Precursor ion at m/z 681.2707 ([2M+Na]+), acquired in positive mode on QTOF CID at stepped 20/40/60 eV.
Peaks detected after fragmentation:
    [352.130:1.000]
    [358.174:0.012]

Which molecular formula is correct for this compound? C14H23N3O4S.
